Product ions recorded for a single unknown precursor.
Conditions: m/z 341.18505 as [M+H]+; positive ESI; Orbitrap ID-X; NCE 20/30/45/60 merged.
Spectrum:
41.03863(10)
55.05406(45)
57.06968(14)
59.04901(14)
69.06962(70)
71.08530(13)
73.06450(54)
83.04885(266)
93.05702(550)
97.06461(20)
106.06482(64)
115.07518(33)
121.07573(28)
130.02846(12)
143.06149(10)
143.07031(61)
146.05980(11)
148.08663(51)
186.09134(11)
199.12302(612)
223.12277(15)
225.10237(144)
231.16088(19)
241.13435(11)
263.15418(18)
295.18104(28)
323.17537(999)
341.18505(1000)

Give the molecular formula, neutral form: C20H24N2O3
Substructures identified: carboxylic acid; amide; benzene ring; pyridine
Write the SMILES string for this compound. CC(C)(CC(=O)O)CC(=O)Nc1cccc(CCc2ccncc2)c1
